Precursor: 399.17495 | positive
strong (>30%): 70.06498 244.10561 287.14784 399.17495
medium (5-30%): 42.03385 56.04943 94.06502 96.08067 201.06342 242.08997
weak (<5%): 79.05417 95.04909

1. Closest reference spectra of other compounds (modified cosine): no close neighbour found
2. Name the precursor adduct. [M+H]+
3. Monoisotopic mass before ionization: 398.1678
4. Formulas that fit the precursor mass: C13H26F4N2O7 (+0.1 ppm), C17H21F3N6O2 (-0.3 ppm), C20H31O4PS (-1.0 ppm), C14H22F4N6O3 (-3.2 ppm); 59 CHNOPSFCl formulas within 5 ppm
5. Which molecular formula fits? C17H21F3N6O2
6. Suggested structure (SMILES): O=C(CN1CCC(c2nc(C(F)(F)F)n3c2CNCC3)CC1)Nc1ccon1
7. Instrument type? Orbitrap ID-X, MSn scans merged into one pseudo-MS2
8. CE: stepped or merged NCE 20/40/45/60
